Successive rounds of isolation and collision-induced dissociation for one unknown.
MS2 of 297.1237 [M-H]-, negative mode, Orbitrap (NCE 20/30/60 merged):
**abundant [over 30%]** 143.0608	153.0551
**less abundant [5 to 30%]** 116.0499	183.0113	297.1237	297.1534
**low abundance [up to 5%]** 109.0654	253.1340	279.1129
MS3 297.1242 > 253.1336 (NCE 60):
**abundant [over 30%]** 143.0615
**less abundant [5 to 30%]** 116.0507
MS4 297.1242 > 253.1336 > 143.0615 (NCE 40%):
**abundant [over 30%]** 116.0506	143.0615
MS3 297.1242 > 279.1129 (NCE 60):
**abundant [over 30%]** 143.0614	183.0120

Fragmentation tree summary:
C17H17N2O3- -(CO2)-> C16H17N2O- -(C7H10O)-> C9H7N2-
C17H17N2O3- -(H2O)-> C17H15N2O2-
Formula	C17H18N2O3
Smiles	O=C(O)C1CCCCC1C(=O)Nc1cnc2ccccc2c1
